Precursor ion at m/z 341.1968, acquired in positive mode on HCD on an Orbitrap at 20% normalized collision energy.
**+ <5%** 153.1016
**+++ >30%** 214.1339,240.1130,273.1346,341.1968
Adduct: [M+H]+
Neutral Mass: 340.1899
Formula: C19H24N4O2
Fragments: 273.1346 C14H17N4O2+, 240.1130 C14H14N3O+, 214.1339 C13H16N3+
Smiles: O=C(NCC1CCCO1)N1CCC(c2ccc3cccnc3n2)CC1
